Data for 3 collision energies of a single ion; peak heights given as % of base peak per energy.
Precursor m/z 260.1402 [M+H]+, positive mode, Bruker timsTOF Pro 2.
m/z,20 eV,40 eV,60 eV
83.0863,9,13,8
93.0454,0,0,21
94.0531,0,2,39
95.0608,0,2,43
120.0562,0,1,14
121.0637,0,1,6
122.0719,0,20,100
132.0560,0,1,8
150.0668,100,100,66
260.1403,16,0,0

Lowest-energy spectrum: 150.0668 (C7H8N3O+) on top. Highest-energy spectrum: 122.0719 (C6H8N3+) on top.
Write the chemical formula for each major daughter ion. 150.0668 C7H8N3O+; 122.0719 C6H8N3+; 120.0562 C6H6N3+; 95.0608 C5H7N2+; 94.0531 C5H6N2+; 93.0454 C5H5N2+; 83.0863 C6H11+. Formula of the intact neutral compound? C14H17N3O2. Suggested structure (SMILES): C1(=O)CN(C(=O)C2CCCCC2)c2ccncc2N1. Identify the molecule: 1-cyclohexanecarbonyl-1H,2H,3H,4H-pyrido[3,4-b]pyrazin-3-one.
